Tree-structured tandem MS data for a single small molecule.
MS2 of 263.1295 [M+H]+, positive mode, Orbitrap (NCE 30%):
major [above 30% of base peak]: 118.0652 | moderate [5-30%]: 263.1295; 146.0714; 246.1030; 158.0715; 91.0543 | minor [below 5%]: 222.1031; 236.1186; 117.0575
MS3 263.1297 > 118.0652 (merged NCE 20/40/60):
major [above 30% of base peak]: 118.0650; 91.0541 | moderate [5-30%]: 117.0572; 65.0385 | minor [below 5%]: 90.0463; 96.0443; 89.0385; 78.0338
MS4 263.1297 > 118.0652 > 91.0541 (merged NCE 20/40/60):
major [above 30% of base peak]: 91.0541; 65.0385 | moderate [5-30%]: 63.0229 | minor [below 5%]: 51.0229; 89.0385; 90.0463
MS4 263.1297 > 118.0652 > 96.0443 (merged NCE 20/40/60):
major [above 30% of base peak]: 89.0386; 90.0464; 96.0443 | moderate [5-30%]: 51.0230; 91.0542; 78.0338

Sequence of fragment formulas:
C16H15N4+ -(C8H7N3)-> C8H8N+ -(CHN)-> C7H7+
Formula: C16H14N4
Deduced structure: c1cncc(C2CC2Nc2ncnc3ccccc23)c1
